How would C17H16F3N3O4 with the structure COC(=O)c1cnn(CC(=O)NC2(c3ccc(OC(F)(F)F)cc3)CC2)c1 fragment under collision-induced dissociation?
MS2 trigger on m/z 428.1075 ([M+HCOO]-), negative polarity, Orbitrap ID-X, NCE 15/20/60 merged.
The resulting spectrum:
382.101 100 C17H15F3N3O4-
125.035 42 C5H5N2O2-
84.990 33 CF3O-
97.040 12 C4H5N2O-
107.025 6 C5H3N2O-
65.998 5
242.043 4
44.998 3 CHO2-
